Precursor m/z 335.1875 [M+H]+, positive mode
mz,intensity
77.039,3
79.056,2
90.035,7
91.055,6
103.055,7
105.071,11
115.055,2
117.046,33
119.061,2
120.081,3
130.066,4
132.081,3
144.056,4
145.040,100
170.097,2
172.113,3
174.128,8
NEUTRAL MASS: 334.1794
FORMULA: C20H22N4O
SMILES: c12cccnc1[nH]cc2C(=O)NC(CN1CCCC1)c1ccccc1
INSTRUMENT: Bruker timsTOF Pro 2
COLLISION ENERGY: 60 eV
CCS: 185.9
